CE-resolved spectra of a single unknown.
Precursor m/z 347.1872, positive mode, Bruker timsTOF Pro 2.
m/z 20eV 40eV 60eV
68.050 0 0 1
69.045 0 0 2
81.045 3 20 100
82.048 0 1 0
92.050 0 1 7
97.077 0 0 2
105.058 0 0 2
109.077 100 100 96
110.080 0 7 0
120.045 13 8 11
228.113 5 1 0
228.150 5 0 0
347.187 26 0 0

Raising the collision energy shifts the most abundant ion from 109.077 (C6H9N2+) to 81.045 (C4H5N2+).
- What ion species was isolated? [M+H]+
- Which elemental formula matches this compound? C21H22N4O
- Compound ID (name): 4-(2,3-dihydro-1H-indole-1-carbonyl)-N-[(1-ethyl-1H-imidazol-2-yl)methyl]aniline
- Canonical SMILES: CCn1ccnc1CNc1ccc(C(=O)N2CCc3ccccc32)cc1
